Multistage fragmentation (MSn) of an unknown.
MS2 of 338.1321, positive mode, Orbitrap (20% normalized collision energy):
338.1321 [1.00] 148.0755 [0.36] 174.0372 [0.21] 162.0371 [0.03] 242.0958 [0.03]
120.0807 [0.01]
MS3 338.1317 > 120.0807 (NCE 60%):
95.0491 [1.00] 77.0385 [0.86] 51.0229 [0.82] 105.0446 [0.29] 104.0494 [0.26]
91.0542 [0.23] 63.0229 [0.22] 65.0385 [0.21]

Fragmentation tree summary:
C19H20N3OS+ -(C11H10N2OS)-> C8H10N+
{"adduct": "[M+H]+", "formula": "C19H19N3OS", "smiles": "CN(C)c1cccc(C(=O)NCc2cccnc2-c2cccs2)c1"}
